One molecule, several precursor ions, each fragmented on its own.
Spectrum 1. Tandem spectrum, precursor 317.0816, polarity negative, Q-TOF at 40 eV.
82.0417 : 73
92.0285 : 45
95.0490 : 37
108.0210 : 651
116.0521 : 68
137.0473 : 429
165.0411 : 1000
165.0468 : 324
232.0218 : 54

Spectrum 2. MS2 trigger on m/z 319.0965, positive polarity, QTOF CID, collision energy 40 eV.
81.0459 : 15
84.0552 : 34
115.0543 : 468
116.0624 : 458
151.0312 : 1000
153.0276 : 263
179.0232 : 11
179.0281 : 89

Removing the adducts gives 318.0889 from 317.0816 as [M-H]-; 318.0892 from 319.0965 as [M+H]+.
1. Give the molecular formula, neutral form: C15H15ClN4O2
2. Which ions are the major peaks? from the [M+H]+ precursor, 179.0281 C10H8ClO+; 151.0312 C9H8Cl+; 116.0624 C9H8+; 115.0543 C9H7+; 84.0552 C3H6N3+
3. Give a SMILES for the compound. c1[nH]ncc1NC(=O)CNC(=O)C1(c2cccc(Cl)c2)CC1
